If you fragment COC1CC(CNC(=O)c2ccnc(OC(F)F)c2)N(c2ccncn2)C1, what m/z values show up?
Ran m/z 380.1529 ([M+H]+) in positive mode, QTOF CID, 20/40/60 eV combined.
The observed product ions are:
#ProductMz	I (%)	label
120.0570	7
146.0725	4
152.0831	4
160.0882	13
172.0218	8	C7H4F2NO2+
192.1147	5
312.1467	13
380.1549	100	C17H20F2N5O3+
Collision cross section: 182.7
